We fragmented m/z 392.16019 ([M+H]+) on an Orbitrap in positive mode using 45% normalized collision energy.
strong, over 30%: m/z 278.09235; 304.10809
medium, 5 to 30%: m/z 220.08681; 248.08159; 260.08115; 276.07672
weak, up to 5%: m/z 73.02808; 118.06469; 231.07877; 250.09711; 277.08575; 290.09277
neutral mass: 391.1532
formula: C22H21N3O4
class: Diazanaphthalenes / Benzodiazines
groups: aniline nitrogen; benzene ring; pyrimidine; alkyne
smiles: C#Cc1cccc(Nc2ncnc3cc4c(cc23)OCCOCCOCCO4)c1
name: Icotinib
